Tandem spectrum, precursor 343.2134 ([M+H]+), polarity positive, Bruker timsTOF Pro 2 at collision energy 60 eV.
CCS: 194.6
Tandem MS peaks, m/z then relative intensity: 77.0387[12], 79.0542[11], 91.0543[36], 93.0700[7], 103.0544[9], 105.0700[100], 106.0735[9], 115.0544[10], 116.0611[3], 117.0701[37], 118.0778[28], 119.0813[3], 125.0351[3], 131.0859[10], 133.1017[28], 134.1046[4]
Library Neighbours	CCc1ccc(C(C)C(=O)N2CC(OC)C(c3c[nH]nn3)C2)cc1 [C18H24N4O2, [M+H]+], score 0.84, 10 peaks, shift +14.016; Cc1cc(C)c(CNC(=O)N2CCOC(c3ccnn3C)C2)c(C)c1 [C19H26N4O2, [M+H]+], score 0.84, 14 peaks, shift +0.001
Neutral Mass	342.2056
Formula	C19H26N4O2
Fragments	133.1017 C10H13+, 118.0778 C9H10+, 117.0701 C9H9+, 105.0700 C8H9+, 91.0543 C7H7+
Groups	amide; tertiary amine; benzene ring; piperazine; pyrazole
Smiles	CC(C)c1ccc(CN2CCN(C(=O)c3[nH]nc(C)c3O)CC2)cc1
